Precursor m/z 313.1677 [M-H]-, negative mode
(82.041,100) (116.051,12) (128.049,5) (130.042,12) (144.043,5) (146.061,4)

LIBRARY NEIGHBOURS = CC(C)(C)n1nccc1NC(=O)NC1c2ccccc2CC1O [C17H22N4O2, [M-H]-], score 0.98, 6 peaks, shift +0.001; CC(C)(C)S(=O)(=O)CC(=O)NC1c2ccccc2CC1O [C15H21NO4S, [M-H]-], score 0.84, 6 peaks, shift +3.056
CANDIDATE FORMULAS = C17H22N4O2 (+2.2 ppm), C16H27ClN2O2 (-3.6 ppm), C12H28FN2O4P (-6.7 ppm), C14H28F2O3S (+7.2 ppm); 27 CHNOPSFCl formulas within 10 ppm
FORMULA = C17H22N4O2
FRAGMENTS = 130.042 C7H4N3-, 116.051 C8H6N-, 82.041 C3H4N3-
SMILES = CCCCn1nccc1NC(=O)NC1c2ccccc2CC1O
INSTRUMENT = Bruker timsTOF Pro 2
COLLISION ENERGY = 60 eV
CCS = 178.4
